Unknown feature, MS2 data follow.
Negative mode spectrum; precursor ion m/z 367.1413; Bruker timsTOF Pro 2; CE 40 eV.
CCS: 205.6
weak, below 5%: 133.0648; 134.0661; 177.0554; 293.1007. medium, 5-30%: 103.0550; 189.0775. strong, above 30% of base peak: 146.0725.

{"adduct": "[M-H]-", "formula": "C19H20N4O4", "rdbe": "12", "groups": "carboxylic acid, amide, methoxy, benzene ring, pyrazole, pyrimidine", "smiles": "c12cc(C)nn1c(C)c(C(=O)NC(CC(=O)O)c1cccc(OC)c1)cn2"}
